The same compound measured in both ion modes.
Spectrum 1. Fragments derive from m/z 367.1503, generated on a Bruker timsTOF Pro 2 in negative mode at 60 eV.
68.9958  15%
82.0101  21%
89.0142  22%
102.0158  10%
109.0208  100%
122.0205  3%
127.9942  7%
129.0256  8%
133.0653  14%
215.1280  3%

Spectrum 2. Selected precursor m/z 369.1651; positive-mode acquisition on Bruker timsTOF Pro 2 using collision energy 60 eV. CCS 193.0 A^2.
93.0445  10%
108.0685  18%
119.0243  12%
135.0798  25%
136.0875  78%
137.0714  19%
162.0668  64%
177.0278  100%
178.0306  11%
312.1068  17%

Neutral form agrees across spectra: 368.1576 from 367.1503 as [M-H]-; 368.1578 from 369.1651 as [M+H]+.
FORMULA: C16H19F3N6O
FRAGMENTS: from the [M+H]+ precursor, 312.1068 C13H13F3N5O+; 177.0278 C6H4F3N2O+; 162.0668 C8H8N3O+; 119.0243 C6H3N2O+; 93.0445 C5H5N2+
SMILES: CN1CCN(c2ccc(NC(=O)c3cnn(CC(F)(F)F)c3)cn2)CC1
NAME: N-[6-(4-methylpiperazin-1-yl)pyridin-3-yl]-1-(2,2,2-trifluoroethyl)-1H-pyrazole-4-carboxamide
